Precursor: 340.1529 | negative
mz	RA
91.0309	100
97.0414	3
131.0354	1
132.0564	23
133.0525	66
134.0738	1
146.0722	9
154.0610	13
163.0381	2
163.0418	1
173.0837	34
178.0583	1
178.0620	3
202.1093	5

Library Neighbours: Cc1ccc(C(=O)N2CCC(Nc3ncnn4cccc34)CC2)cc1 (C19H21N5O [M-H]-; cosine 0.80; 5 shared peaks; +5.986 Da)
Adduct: [M-H]-
Formula: C16H19N7O2
Rdbe: 11
Smiles: Cn1c(N2CCC(Nc3ncnn4cccc34)C2)cc(=O)n(C)c1=O
Instrument: Bruker timsTOF Pro 2
Collision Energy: 40 eV
Ccs: 185.7
